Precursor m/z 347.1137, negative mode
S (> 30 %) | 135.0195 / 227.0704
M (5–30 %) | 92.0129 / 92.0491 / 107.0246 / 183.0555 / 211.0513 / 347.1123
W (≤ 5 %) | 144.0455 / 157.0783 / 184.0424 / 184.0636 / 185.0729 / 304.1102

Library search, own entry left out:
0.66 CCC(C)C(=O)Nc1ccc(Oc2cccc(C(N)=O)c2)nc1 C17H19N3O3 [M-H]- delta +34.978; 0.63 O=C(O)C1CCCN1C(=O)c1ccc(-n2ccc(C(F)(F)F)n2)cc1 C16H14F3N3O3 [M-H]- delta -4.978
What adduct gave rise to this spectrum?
[M-H]-
Formulas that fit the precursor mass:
C14H17ClN8O (-1.2 ppm), C16H20ClF3N2O (-1.9 ppm), C19H16N4O3 (-3.6 ppm), C12H18F2N6O2S (+8.5 ppm); 88 CHNOPSFCl formulas within 10 ppm
Deduce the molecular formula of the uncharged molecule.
C19H16N4O3
Precursor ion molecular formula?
C19H15N4O3-
Which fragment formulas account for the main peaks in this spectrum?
211.0513 C12H7N2O2-; 184.0636 C11H8N2O-; 183.0555 C11H7N2O-; 135.0195 C6H3N2O2-; 107.0246 C5H3N2O-; 92.0491 C6H6N-; 92.0129 C5H2NO-
Key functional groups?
amide, benzene ring, pyridine
SMILES:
c1cc(C)ncc1C(=O)Nc1ccc(Oc2cccc(C(N)=O)c2)nc1
Instrument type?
Bruker timsTOF Pro 2
Energy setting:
40 eV
Collision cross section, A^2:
205.4
